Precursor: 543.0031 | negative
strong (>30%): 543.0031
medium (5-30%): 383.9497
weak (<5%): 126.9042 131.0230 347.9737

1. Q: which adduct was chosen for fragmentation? [M-H]-
2. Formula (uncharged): C18H18ClIN6O4
3. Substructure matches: amide; alcohol; benzene ring; imidazole; pyrimidine; aryl chloride
4. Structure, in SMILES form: CNC(=O)C1OC(n2cnc3c(NCc4cccc(I)c4)nc(Cl)nc32)C(O)C1O
5. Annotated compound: 2-Cl-IB-Meca
6. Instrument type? Orbitrap ID-X
7. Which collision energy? NCE 20
